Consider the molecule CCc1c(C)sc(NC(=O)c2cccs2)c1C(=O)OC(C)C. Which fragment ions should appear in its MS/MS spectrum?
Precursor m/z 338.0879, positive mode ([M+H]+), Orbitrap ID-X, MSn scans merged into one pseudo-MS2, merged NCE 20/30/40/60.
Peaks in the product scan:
110.990, 1.00 C5H3OS+; 278.030, 0.63 C13H12NO2S2+; 296.041, 0.17 C13H14NO3S2+; 168.048, 0.12 C8H10NOS+; 194.027, 0.10 C9H8NO2S+; 82.995, 0.09 C4H3S+; 338.087, 0.07 C16H20NO3S2+; 141.037, 0.04 C7H9OS+
